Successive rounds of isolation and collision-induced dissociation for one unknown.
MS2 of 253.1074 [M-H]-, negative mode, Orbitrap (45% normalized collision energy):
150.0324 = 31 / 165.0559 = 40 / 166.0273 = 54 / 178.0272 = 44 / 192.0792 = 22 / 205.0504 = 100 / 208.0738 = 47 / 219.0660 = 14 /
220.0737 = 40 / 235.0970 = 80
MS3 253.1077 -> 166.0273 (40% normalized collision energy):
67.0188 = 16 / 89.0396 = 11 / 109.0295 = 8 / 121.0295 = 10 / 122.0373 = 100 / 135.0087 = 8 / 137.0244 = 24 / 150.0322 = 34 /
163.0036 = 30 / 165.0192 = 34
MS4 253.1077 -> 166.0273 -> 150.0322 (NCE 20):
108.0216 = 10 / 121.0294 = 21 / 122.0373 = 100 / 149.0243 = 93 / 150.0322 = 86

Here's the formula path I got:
C13H17O5- -(C5H11O)-> C8H6O4- -(O)-> C8H6O3-
Q: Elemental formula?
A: C13H18O5
Q: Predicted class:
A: Organic oxygen compounds > Organooxygen compounds > Carbonyl compounds
Q: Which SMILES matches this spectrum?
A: CCCC(=O)c1c(OC)cc(O)c(CCO)c1O
Q: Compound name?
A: Phomalone
Q: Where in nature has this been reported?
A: Leptosphaeria etheridgei
